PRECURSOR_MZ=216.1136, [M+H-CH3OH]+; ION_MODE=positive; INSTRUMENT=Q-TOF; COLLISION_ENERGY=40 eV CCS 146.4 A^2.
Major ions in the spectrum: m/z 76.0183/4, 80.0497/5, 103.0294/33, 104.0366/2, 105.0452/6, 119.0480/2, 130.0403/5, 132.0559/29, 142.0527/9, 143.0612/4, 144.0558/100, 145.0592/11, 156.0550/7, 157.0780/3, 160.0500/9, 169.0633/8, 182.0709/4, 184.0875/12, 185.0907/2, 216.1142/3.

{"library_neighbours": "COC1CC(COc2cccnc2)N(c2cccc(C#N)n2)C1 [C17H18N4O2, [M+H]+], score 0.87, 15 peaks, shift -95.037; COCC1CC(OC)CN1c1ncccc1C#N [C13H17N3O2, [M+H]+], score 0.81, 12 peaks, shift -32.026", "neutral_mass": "247.1321", "candidate_formulas": "C13H17N3O2 (+1.9 ppm), C10H18FN3O3 (-2.8 ppm), C11H22NO3P (-4.8 ppm), C12H22ClNO2 (-5.5 ppm), C8H17F4N3O (+7.1 ppm); 6 CHNOPSFCl formulas within 10 ppm", "formula": "C13H17N3O2", "smiles": "COCC1CC(OC)CN1c1ccc(C#N)cn1"}
